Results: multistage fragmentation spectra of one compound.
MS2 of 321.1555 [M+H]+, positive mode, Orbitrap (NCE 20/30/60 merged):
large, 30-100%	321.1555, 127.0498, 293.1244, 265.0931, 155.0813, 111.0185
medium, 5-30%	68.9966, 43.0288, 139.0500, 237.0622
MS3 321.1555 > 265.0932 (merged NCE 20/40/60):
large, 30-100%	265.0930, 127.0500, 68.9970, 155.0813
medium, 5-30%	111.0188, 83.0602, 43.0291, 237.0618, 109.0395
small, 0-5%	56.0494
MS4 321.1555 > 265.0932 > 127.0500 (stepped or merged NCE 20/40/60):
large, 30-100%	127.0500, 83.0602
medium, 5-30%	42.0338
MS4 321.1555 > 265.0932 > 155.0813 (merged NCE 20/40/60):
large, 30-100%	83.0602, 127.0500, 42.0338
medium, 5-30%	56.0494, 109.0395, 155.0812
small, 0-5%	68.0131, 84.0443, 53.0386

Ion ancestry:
C15H21N4O4+ -(C4H8)-> C11H13N4O4+ -(C6H6N2O2)-> C5H7N2O2+
C15H21N4O4+ -(C4H8)-> C11H13N4O4+ -(C4H2N2O2)-> C7H11N2O2+
Question: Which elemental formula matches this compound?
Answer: C15H20N4O4
Question: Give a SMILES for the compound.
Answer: CCOC(=O)c1cnn(-c2nc(OCC)cc(OCC)n2)c1C
